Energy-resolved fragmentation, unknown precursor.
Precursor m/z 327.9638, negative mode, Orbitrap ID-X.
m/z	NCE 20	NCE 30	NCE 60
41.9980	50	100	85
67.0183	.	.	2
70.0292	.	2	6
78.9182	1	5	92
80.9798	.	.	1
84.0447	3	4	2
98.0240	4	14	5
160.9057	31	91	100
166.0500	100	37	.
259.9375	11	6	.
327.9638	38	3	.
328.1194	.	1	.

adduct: [M-H]-
fragments: 259.9375 C8H7BrNO2S-, 166.0500 C8H8NO3-, 98.0240 C4H4NO2-, 78.9182 Br-, 41.9980 CNO-
formula: C12H12BrNO3S
smiles: CC(O)(CNC(=O)c1cc(Br)cs1)c1ccco1
